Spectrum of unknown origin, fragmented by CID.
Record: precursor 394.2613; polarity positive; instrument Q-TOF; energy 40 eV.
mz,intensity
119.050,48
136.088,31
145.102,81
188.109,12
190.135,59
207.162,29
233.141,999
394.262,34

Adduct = [M+H]+
Neutral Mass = 393.2529
Formula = C23H31N5O
Rdbe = 11
Groups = aniline nitrogen; urea; benzene ring; piperidine; pyrrolidine; pyrimidine
Smiles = CCc1cc(N2CCC(NC(=O)N3CCCC3c3ccccc3C)CC2)ncn1
